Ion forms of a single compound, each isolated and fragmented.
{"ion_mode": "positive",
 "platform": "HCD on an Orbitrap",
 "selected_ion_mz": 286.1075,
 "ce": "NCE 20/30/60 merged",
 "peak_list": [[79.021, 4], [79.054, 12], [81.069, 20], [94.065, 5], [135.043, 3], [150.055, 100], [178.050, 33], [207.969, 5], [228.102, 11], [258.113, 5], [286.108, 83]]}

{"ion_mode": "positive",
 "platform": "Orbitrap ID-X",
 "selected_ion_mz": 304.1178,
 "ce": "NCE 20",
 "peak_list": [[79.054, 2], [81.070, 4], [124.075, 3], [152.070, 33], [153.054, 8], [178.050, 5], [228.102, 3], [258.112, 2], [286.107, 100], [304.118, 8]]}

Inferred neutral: 303.1108 from 286.1075 as [M+H-H2O]+, 303.1105 from 304.1178 as [M+H]+
Molecular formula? C16H17NO5
Label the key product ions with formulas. from the [M+H-H2O]+ precursor, 228.102 C14H14NO2+; 178.050 C9H8NO3+; 150.055 C8H8NO2+; 81.069 C6H9+; 79.054 C6H7+
Structure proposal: c12cc(C)c(NC(=O)C3CC=CCC3C(=O)O)cc1OCO2
